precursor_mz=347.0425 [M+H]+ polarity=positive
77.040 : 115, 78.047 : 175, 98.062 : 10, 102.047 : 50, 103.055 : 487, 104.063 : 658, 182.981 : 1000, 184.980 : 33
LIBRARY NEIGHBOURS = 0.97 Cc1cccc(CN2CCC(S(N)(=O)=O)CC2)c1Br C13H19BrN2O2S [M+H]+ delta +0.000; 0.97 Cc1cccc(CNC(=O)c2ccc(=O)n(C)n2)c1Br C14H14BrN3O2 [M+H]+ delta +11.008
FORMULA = C13H19BrN2O2S
DIAGNOSTIC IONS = 77.040 = phenyl
GROUPS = tertiary amine, sulfonamide, benzene ring, piperidine, aryl bromide
SMILES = Cc1cccc(CN2CCCC(S(N)(=O)=O)C2)c1Br
NAME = 1-[(2-bromo-3-methylphenyl)methyl]piperidine-3-sulfonamide
INSTRUMENT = Bruker timsTOF Pro 2
COLLISION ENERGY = 60 eV
CCS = 167.3
